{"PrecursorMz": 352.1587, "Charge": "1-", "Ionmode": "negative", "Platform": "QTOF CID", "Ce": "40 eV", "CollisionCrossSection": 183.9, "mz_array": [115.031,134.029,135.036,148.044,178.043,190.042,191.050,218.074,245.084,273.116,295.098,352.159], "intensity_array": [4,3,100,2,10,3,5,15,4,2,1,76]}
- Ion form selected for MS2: [M-H]-
- Which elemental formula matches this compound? C19H20FN5O
- Predicted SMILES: CN1CCC(CNC(=O)c2cc(F)cc3[nH]cnc23)C1c1cccnc1
- Name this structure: 6-fluoro-N-{[(2R,3S)-1-methyl-2-(pyridin-3-yl)pyrrolidin-3-yl]methyl}-1H-1,3-benzodiazole-4-carboxamide
